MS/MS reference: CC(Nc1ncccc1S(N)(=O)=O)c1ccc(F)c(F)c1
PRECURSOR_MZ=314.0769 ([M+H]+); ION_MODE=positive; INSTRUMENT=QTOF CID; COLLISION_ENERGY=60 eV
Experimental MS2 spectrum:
66.0342 5
74.0156 4
75.0233 18 C6H3+
91.0544 16 C7H7+
93.0451 62 C5H5N2+
95.0294 8 C6H4F+
101.0390 100 C8H5+
115.0357 19 C6H5F2+
119.0296 5 C8H4F+
121.0452 27 C8H6F+
129.0452 5
139.0361 10 C8H5F2+
141.0516 33 C8H7F2+
